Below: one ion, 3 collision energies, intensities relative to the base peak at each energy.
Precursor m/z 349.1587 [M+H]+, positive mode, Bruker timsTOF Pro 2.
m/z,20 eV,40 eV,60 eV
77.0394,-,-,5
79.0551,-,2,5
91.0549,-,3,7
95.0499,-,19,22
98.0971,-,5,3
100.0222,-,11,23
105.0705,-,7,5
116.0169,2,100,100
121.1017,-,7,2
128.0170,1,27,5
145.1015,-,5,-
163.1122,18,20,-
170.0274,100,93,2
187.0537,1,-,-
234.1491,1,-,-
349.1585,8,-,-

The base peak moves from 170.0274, C7H8NO2S+, at the lowest energy to 116.0169, C4H6NOS+, at the highest.
Fragment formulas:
170.0274 C7H8NO2S+; 163.1122 C11H15O+; 128.0170 C5H6NOS+; 116.0169 C4H6NOS+; 100.0222 C4H6NS+; 95.0499 C6H7O+
Which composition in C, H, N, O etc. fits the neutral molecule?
C18H24N2O3S
Annotated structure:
Cc1ccc(C2CCCCCN2C(=O)CCn2c(C)csc2=O)o1
